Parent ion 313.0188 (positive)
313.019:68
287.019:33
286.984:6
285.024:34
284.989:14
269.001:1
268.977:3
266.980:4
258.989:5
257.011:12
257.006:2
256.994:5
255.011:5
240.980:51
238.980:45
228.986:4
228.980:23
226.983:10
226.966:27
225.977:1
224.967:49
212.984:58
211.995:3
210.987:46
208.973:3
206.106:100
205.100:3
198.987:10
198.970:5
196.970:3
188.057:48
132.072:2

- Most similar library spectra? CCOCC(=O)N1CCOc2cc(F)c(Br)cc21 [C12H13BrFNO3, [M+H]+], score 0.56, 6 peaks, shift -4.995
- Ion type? [M+H]+
- What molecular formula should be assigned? C12H13BrN2O3
- Note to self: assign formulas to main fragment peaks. 238.980 C9H8BrN2O+, 224.967 C8H6BrN2O+, 210.987 C8H8BrN2+, 206.106 C11H14N2O2+, 188.057 C10H8N2O2+
- What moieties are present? amide; lactam; benzene ring; aryl bromide
- What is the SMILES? C1C(=O)Nc2cc(Br)ccc2N1C(=O)COCC
- Which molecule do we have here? 7-bromo-4-(2-ethoxyacetyl)-1,2,3,4-tetrahydroquinoxalin-2-one
- Which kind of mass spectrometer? Bruker timsTOF Pro 2
- Collision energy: 20 eV
- Collision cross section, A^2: 162.1
